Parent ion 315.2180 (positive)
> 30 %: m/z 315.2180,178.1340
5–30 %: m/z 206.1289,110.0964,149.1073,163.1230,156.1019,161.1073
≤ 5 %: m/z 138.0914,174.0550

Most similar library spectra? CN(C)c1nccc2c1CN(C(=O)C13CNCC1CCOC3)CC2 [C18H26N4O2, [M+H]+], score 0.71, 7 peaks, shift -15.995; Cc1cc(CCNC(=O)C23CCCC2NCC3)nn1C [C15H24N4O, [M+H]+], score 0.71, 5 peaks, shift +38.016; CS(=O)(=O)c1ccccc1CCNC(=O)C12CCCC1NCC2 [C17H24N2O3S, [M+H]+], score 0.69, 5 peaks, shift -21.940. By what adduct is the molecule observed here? [M+H]+. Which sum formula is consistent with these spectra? C18H26N4O. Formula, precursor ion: C18H27N4O+. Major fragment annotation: 206.1289 C11H16N3O+; 178.1340 C10H16N3+; 163.1230 C10H15N2+; 161.1073 C10H13N2+; 149.1073 C9H13N2+; 110.0964 C7H12N+. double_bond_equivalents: 8. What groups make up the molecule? amide; secondary amine; pyridine; pyrrolidine. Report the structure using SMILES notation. CN(C)c1nccc2c1CN(C(=O)C13CCCC1NCC3)CC2. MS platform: Orbitrap ID-X. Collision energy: 20% (normalized).
